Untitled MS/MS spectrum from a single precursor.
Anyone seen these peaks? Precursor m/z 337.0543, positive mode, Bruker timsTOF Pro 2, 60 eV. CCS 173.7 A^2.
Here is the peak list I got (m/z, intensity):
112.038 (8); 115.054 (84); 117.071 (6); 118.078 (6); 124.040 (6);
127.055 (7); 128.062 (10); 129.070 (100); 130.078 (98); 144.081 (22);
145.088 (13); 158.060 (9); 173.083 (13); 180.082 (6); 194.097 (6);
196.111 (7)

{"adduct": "[M+H]+", "formula": "C15H17BrN2O2", "smiles": "Cc1cc2c(cc1Br)CN(C(=O)C1CC1C(N)=O)CC2"}
